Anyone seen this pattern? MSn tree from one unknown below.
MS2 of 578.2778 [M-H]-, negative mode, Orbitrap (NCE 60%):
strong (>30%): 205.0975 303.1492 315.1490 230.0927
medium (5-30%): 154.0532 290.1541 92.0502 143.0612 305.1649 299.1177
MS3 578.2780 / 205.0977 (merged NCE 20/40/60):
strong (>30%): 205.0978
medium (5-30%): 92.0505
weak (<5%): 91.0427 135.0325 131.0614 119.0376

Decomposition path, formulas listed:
C34H36N5O4-, minus C23H23N3O2 gives C11H13N2O2-
1. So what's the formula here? C34H37N5O4
2. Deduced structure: Cc1c(NC(=O)c2ccc(C(C)(C)C)cc2)cccc1-c1cn(C)c(=O)c(Nc2ccc(C(=O)N3CCOCC3)cc2)n1
